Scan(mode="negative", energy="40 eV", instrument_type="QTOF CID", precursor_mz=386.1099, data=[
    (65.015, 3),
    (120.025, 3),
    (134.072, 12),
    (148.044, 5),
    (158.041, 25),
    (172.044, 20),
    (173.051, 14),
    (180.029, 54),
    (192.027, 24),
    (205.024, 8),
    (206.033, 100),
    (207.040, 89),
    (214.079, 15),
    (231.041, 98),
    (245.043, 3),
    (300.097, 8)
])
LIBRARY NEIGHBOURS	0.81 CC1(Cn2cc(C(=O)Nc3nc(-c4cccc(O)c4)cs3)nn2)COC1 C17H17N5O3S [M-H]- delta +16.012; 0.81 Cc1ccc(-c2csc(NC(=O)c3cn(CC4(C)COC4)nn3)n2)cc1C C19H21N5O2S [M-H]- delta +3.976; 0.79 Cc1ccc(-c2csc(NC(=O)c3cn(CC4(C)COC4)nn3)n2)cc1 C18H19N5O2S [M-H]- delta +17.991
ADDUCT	[M-H]-
FORMULA	C18H18FN5O2S
SMILES	Cc1sc(NC(=O)c2cn(CC3(C)COC3)nn2)nc1-c1ccc(F)cc1
